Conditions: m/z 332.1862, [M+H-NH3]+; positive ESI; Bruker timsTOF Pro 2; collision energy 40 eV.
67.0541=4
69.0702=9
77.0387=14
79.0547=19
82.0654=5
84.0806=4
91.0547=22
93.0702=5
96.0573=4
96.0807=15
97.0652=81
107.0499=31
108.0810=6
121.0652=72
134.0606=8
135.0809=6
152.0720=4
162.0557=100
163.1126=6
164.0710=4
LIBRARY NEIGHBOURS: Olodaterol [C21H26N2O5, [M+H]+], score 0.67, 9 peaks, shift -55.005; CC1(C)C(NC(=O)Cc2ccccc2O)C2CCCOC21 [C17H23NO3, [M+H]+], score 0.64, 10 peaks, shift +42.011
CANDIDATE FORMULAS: C19H28N2O4 (+1.6 ppm), C17H30F2N2OS (+2.2 ppm), C17H33FN2S2 (-4.2 ppm), C12H25FN8O3 (+6.1 ppm); 31 CHNOPSFCl formulas within 10 ppm
FORMULA: C19H28N2O4
FRAGMENTS: 162.0557 C9H8NO2+; 121.0652 C8H9O+; 107.0499 C7H7O+; 97.0652 C6H9O+; 91.0547 C7H7+
DIAGNOSTIC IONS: 91.0547 = benzyl/tropylium; 77.0387 = phenyl
SMILES: CCC(C)c1ccccc1OCC(=O)NCC1(C(N)=O)CCOCC1
